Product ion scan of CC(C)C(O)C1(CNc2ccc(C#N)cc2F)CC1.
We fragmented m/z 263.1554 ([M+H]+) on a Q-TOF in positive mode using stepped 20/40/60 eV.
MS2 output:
mz | relative abundance (%) | assignment
149.0517 | 100 | C8H6FN2+
189.0827 | 48 | C11H10FN2+
175.0670 | 45 | C10H8FN2+
109.1021 | 38 | C8H13+
137.0514 | 28 | C7H6FN2+
67.0550 | 21 | C5H7+
245.1456 | 20 | C15H18FN2+
81.0707 | 18 | C6H9+
102.0341 | 17 | C7H4N+
155.0598 | 11 | C10H7N2+
173.0511 | 10 | C10H6FN2+
160.0442 | 10 | C9H5FN2+
